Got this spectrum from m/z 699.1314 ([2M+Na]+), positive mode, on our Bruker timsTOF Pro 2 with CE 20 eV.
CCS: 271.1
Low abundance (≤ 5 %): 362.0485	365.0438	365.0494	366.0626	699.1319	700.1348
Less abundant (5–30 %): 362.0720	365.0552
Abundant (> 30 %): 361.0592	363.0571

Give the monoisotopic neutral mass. 338.0701
Provide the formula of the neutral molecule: C15H16Cl2N4O
